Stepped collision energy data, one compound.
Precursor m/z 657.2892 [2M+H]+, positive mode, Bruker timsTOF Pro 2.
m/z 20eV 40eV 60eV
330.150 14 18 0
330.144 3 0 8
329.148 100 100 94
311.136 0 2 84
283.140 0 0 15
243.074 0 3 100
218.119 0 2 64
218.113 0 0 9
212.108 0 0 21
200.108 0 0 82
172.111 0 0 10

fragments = 243.074 C11H10F3N2O+; 172.111 C12H14N+
formula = C16H19F3N2O2
smiles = O=C(Nc1cccc2c1CN(CC(F)(F)F)C2)C1(O)CCCC1
